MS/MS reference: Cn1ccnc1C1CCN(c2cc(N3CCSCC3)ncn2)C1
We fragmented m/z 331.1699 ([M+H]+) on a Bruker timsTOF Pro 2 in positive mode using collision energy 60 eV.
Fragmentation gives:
**INTENSE** 135.0922 120.0686 123.0921 209.0860
**MODERATE** 119.0605 109.0764 181.0545 153.0237 135.0668 95.0603 83.0601
CCS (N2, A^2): 180.8
